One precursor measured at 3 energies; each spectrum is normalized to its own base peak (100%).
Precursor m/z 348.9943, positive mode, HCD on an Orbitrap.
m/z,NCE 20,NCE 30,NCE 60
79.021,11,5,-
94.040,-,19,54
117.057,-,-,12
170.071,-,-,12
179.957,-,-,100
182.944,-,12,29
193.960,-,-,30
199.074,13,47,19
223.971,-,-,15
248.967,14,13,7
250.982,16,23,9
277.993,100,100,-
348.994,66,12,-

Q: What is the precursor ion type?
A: [M+H]+
Q: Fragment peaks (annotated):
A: 277.993 C11H9BrN3O+, 250.982 C10H8BrN2O+, 248.967 C10H6BrN2O+, 223.971 C9H7BrNO+, 199.074 C11H9N3O+, 193.960 C8H5BrN+, 170.071 C10H8N3+, 117.057 C8H7N+
Q: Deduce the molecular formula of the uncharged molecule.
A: C13H9BrN4O3
Q: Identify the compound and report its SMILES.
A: n1cc(-c2ccc(Br)cc2)oc1C=NN1CC(=O)NC1=O
Q: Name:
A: Azumolene
